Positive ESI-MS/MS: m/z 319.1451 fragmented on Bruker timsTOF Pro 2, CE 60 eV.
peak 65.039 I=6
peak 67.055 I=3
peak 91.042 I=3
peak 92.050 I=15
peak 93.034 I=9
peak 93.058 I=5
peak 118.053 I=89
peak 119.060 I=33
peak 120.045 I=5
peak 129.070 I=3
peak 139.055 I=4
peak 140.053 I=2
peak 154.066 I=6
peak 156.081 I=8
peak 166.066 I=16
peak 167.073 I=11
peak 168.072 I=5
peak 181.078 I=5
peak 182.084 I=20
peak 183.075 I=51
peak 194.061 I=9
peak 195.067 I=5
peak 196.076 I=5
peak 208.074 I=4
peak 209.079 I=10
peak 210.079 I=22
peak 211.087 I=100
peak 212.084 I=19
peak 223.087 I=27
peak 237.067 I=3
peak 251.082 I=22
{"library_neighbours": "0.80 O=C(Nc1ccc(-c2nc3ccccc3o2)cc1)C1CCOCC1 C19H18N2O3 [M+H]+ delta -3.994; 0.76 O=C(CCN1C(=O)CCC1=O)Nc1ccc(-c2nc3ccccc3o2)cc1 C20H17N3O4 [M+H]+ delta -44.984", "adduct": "[M+H]+", "candidate_formulas": "C10H25ClFN4O2P (-3.0 ppm), C20H18N2O2 (+3.1 ppm), C9H24ClFN6OS (-8.4 ppm); 45 CHNOPSFCl formulas within 10 ppm", "formula": "C20H18N2O2", "smiles": "c1cc(NC(=O)CC2C=CCC2)ccc1-c1nc2ccccc2o1"}
